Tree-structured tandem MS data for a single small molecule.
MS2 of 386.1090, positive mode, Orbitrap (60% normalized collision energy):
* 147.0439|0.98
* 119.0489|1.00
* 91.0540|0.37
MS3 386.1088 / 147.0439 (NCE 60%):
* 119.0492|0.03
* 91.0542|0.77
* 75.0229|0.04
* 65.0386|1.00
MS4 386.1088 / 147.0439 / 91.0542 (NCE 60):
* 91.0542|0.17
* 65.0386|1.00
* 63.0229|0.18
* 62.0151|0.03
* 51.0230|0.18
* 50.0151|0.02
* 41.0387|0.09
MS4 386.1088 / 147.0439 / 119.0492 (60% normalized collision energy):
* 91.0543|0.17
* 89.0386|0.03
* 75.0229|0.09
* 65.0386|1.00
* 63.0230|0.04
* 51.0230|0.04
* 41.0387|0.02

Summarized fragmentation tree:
C16H20NO10+, minus C7H13NO8 gives C9H7O2+, minus C2O2 gives C7H7+
C16H20NO10+, minus C7H13NO8 gives C9H7O2+, minus CO gives C8H7O+
What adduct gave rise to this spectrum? [M+NH4]+
Composition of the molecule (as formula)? C16H16O10
Top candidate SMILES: COC(=O)C(O)(CC(=O)O)C(OC(=O)C=Cc1ccc(O)cc1)C(=O)O
